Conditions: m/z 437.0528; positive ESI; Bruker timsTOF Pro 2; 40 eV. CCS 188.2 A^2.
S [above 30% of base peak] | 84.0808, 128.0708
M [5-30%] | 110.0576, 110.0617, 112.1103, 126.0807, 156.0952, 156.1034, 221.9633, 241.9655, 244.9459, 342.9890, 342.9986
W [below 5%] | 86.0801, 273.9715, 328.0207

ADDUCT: [M+Na]+
PRECURSOR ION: C15H18ClF3N2NaO4S+
FORMULA: C15H18ClF3N2O4S
SMILES: CCOC(=O)N1CCC(NS(=O)(=O)c2ccc(Cl)cc2C(F)(F)F)CC1
NAME: ethyl 4-[4-chloro-2-(trifluoromethyl)benzenesulfonamido]piperidine-1-carboxylate
